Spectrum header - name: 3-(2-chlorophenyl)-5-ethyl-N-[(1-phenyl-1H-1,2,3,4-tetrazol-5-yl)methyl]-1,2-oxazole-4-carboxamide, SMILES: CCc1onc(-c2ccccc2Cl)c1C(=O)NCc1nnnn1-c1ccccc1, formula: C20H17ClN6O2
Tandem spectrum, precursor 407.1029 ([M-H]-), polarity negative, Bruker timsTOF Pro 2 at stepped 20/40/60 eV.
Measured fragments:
117.045 (100%), 141.045 (13%), 143.037 (10%) [C7H3N4-], 170.048 (21%), 171.056 (5%), 198.043 (25%), 226.074 (8%), 227.082 (13%)
